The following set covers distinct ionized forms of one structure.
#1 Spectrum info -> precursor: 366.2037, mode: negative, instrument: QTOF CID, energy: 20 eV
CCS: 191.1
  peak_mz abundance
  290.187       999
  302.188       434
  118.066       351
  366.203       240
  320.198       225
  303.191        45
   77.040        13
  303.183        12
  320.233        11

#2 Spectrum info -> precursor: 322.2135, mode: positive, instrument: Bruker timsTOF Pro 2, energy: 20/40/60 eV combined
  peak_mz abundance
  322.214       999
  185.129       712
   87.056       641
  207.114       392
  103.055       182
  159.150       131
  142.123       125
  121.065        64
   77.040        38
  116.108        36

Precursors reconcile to 321.2055 from 366.2037 as [M+HCOO]-; 321.2062 from 322.2135 as [M+H]+.
Give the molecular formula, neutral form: C17H27N3O3. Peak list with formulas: from the [M+HCOO]- precursor, 320.198 C17H26N3O3-; 302.188 C17H24N3O2-; 290.187 C16H24N3O2-; 118.066 C8H8N-. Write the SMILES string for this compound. CC1(C)CN(CCNC(=O)NC(CO)c2ccccc2)CCO1.
